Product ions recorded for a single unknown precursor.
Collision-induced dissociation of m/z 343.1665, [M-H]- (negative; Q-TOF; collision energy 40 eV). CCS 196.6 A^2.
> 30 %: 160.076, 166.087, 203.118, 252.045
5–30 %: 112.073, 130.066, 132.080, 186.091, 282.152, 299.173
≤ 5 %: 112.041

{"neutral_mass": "344.1736", "precursor_ion": "C19H23N2O4-", "formula": "C19H24N2O4", "smiles": "O=C(NC(C)C(=O)N1CCc2c(cccc2C(=O)O)C1)C1CCCC1"}
